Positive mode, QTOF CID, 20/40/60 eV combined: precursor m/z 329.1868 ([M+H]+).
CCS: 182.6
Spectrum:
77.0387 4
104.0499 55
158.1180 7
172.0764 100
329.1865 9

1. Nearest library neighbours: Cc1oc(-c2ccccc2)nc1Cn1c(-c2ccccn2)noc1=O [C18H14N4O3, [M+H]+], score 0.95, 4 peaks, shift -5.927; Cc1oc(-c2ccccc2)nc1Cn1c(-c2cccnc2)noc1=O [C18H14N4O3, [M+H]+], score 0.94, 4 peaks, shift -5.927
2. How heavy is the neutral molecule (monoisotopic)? 328.1787
3. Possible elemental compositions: C17H29O4P (-2.5 ppm), C19H24N2O3 (+2.5 ppm), C9H22F2N8O3 (+3.7 ppm); 39 CHNOPSFCl formulas within 10 ppm
4. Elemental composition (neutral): C19H24N2O3
5. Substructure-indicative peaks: 77.0387 = phenyl
6. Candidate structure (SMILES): Cc1oc(-c2ccccc2)nc1CN1C(C)CC(C(=O)O)CC1C
